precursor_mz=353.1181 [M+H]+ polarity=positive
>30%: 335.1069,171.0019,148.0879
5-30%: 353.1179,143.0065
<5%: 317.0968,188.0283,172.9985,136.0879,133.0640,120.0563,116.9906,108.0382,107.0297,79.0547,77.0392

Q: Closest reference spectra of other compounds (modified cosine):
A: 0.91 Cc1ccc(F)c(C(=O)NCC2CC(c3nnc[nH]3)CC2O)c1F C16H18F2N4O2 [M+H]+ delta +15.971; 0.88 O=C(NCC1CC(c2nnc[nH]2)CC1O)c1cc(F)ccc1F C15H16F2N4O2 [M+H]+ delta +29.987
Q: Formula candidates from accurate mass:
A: C17H22ClN2O2P (+0.2 ppm), C16H18ClFN4O2 (+1.7 ppm), C11H23F3N2O3S2 (+1.7 ppm), C18H17N4O2P (+5.4 ppm); 103 CHNOPSFCl formulas within 10 ppm
Q: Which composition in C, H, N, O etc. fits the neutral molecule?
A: C16H18ClFN4O2
Q: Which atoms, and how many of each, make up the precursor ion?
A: C16H19ClFN4O2+
Q: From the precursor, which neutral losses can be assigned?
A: H2O (water) to 335.1069
Q: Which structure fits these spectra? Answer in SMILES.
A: Cc1cc(C(=O)NCC2CC(c3nnc[nH]3)CC2O)c(Cl)cc1F
Q: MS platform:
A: Bruker timsTOF Pro 2
Q: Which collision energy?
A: stepped 20/40/60 eV
Q: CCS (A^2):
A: 181.9
